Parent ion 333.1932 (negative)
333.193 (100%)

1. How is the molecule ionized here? [M-H]-
2. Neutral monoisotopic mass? 334.2005
3. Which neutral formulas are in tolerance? C17H26N4O3 (0.0 ppm), C15H28F2N4S (+0.6 ppm), C12H27ClN8O (+2.5 ppm), C12H26F4N4O2 (+3.9 ppm); 11 CHNOPSFCl formulas within 5 ppm
4. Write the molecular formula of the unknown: C17H26N4O3
5. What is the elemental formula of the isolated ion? C17H25N4O3-
6. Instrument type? Orbitrap ID-X
7. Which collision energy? NCE 20%
